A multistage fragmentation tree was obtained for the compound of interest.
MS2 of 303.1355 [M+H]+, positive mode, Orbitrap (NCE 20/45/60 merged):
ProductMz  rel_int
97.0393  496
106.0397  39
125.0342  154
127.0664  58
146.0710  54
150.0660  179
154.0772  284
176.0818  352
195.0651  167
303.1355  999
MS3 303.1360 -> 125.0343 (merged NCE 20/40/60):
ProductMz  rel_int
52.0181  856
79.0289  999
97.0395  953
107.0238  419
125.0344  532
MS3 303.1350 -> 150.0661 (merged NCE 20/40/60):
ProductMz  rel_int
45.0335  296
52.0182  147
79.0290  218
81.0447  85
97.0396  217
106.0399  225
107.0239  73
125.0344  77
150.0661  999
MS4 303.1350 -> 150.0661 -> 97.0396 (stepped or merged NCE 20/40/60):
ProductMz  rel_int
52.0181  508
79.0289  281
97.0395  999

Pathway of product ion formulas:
C14H16FN6O+ -(C7H8FN3)-> C7H8N3O+ -(C3H3N)-> C4H5N2O+
Formula	C14H15FN6O
Smiles	Cc1ncnc(N2CCN(C(=O)c3cnccn3)CC2)c1F
